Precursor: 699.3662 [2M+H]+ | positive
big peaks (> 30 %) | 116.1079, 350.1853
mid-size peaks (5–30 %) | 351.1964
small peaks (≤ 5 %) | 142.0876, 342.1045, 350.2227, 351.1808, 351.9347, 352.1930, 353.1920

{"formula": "C21H23N3O2", "smiles": "CC1CCC(O)CN1C(=O)Nc1c(-c2ccccc2)[nH]c2ccccc12", "instrument": "Bruker timsTOF Pro 2", "collision_energy": "40 eV", "ccs": "246.6"}
